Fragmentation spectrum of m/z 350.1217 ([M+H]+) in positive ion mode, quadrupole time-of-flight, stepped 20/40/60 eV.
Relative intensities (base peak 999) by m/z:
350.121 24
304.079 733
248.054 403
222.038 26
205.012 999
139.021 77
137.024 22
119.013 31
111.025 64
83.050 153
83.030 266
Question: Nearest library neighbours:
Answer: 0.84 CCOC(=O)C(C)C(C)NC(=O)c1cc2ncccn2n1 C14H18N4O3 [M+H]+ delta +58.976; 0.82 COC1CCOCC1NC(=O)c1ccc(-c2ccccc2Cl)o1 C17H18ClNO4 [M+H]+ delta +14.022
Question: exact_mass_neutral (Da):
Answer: 349.1137
Question: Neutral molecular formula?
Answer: C15H18F3NO5
Question: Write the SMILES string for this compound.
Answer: CCOC(=O)C(C)C(C)NC(=O)c1cccc(O)c1OC(F)(F)F
